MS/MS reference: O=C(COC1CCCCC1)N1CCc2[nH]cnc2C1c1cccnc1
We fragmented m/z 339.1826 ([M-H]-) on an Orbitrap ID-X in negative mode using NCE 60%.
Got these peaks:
m/z 41.9984 12 (CNO-) / 74.0247 80 (C2H4NO2-) / 107.0491 12 (C5H5N3-) / 143.0618 30 (C9H7N2-) / 156.1034 9 (C8H14NO2-) / 168.0572 100 (C10H6N3-) / 170.0729 34 (C10H8N3-).
